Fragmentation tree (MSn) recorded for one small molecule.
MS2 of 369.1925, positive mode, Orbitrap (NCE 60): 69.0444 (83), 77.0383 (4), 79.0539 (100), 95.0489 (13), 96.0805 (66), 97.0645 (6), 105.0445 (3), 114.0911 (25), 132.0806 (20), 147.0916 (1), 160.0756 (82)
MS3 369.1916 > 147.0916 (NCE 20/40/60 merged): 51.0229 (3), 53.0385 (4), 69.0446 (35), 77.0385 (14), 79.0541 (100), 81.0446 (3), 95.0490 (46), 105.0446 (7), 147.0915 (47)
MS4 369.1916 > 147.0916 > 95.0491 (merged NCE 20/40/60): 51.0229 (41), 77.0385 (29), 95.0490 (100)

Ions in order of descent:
C20H25N4O3+ -(C11H14N2O3)-> C9H11N2+
Q: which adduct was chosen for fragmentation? [M+H]+
From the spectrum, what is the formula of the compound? C20H24N4O3
Elucidated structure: O=C1CCc2cc(CC(=O)NC3CC(Cn4cccn4)CC3O)ccc2N1
